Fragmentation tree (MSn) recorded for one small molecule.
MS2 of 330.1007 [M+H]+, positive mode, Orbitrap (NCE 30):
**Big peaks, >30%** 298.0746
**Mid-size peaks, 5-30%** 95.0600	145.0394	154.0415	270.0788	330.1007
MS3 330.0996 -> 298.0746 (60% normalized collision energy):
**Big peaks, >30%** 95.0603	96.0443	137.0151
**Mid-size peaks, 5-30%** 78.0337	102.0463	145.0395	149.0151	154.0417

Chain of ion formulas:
C17H17ClN3O2+ -(CH4O)-> C16H13ClN3O+
1. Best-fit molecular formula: C17H16ClN3O2
2. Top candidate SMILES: COC(CNc1cc(=O)n2ccccc2n1)c1ccccc1Cl
